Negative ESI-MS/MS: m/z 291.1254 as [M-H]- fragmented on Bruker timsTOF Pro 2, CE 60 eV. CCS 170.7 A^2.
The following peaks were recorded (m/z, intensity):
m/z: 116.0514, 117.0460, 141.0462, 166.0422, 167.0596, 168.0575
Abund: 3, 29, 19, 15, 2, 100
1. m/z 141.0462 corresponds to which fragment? C9H5N2-
2. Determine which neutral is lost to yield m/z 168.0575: C7H9NO
3. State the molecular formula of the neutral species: C17H16N4O
4. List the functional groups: lactam, nitrile, benzene ring, pyridine
5. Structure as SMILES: N#Cc1cnc2ccccc2c1NC1CC(=O)N(C2CC2)C1
